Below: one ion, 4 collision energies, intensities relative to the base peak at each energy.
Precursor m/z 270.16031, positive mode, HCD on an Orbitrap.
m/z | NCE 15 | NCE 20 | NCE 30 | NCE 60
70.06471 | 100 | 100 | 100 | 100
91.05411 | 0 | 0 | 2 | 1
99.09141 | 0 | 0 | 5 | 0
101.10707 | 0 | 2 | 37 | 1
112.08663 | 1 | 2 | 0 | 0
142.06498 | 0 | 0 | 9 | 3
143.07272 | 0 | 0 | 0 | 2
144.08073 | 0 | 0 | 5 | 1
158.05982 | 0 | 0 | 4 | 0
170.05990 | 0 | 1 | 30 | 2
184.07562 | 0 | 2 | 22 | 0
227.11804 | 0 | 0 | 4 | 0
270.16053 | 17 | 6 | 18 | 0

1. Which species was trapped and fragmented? [M+H]+
2. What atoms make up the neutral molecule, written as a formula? C16H19N3O
3. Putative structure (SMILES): c1ccc2c(c1)CCC2Cc1nc(C2CCCN2)no1
